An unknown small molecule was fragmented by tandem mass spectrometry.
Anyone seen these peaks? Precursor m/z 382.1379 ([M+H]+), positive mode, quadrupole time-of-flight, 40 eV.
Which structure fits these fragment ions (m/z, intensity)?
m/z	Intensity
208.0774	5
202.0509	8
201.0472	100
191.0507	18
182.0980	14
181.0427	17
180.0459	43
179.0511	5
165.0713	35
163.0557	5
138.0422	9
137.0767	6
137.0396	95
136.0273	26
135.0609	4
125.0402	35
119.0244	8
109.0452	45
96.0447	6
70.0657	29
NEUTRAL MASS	381.1300
PRECURSOR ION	C18H19F3N3O3+
FRAGMENTS	201.0472 C8H7F2N2O2+; 180.0459 C9H7FNO2+; 165.0713 C10H10FO+; 137.0396 C8H6FO+; 136.0273 C6H4N2O2+; 125.0402 C7H6FO+; 109.0452 C7H6F+; 70.0657 C4H8N+
DIAGNOSTIC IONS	109.0452 = fluorobenzyl; 70.0657 = pyrrolinium (proline/pyrrolidine immonium)
FORMULA	C18H18F3N3O3
RDBE	10
GROUPS	urea, benzene ring, pyridine, pyrrolidine, aryl fluoride
SMILES	O=C(Nc1cccnc1OCC(F)F)N1CCC(Oc2cccc(F)c2)C1
NAME	N-[2-(2,2-difluoroethoxy)pyridin-3-yl]-3-(3-fluorophenoxy)pyrrolidine-1-carboxamide
